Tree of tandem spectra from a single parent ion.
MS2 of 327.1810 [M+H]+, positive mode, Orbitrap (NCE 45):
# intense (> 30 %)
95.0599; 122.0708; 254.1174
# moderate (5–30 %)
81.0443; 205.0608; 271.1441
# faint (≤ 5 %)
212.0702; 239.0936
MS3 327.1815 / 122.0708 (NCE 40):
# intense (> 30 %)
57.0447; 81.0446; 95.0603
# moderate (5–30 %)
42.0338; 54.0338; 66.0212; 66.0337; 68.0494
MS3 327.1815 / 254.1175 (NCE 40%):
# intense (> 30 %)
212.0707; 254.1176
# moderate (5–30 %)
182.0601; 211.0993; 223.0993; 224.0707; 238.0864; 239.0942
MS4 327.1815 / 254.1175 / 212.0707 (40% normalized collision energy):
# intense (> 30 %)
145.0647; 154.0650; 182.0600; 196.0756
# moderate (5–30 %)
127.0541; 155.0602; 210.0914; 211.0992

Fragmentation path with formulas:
C18H23N4O2+, minus C12H15NO2 gives C6H8N3+
From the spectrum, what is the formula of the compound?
C18H22N4O2
Structure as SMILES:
CNc1nc(C)cc(C(=O)N2CCCCc3c(OC)cccc32)n1
